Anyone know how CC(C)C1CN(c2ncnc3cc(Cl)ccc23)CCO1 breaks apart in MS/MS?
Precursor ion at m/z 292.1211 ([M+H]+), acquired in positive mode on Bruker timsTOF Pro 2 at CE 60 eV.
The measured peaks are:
S 30-100%:
117.058 / 144.069 / 162.011 / 165.022 [C8H6ClN2+] / 179.038 / 192.033 [C9H7ClN3+]
M 5-30%:
111.000 / 163.008 [C8H4ClN2+]
